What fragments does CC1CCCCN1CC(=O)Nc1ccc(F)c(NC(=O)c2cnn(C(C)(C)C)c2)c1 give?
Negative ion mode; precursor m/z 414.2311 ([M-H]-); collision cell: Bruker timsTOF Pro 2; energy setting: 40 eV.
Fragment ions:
198.055:185 225.043:80 255.124:442 264.151:130 290.130:175 310.144:341 311.151:332 338.162:340 367.213:116 394.227:999 414.232:372
Collision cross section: 200.6
